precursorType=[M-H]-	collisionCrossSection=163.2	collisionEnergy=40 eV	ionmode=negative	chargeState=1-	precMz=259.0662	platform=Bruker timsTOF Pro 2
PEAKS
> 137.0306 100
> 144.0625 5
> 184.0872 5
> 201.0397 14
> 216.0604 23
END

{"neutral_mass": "260.0732", "candidate_formulas": "C12H12N4OS (+1.1 ppm), C7H7F3N8 (-4.2 ppm), C9H10F6N2 (-5.2 ppm), C7H18FN2O3PS (-9.6 ppm); 30 CHNOPSFCl formulas within 10 ppm", "formula": "C12H12N4OS", "precursor_ion": "C12H11N4OS-", "neutral_losses": "CHNO (isocyanic acid) to 216.0604", "smiles": "c1(NC(N)=O)ccc(Sc2ncccn2)cc1C"}
